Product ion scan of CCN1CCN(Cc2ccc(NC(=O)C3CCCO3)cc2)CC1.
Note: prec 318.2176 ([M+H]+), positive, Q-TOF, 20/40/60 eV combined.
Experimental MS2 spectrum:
high (30-100%): 204.1029 [C12H14NO2+] 106.0656 [C7H8N+]
mid (5-30%): 318.2190 [C18H28N3O2+] 115.1231 [C6H15N2+]
low (0-5%): 71.0493 [C4H7O+]
